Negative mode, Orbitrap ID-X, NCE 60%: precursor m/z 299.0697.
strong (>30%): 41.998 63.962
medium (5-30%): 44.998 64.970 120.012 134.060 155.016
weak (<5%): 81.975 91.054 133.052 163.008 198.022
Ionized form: [M+HCOO]-. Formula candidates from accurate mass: C6H15ClN6OS (-0.6 ppm), C14H10F4 (-1.4 ppm), C11H14N2O3S (-4.0 ppm), C11H11FN2O4 (+4.8 ppm); 13 CHNOPSFCl formulas within 5 ppm. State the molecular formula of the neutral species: C11H14N2O3S. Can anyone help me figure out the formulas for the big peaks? 134.060 C8H8NO-, 120.012 C3H6NO2S-, 64.970 HO2S-, 63.962 O2S-, 41.998 CNO-. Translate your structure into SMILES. c1c(S(=O)(=O)NC2CC2)ccc(C)c1C(N)=O.
